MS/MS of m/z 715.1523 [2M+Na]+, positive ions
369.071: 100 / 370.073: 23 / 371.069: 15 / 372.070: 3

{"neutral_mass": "346.0810", "formula": "C17H18N2O2S2", "instrument": "Bruker timsTOF Pro 2", "collision_energy": "20 eV", "ccs": "262.6"}
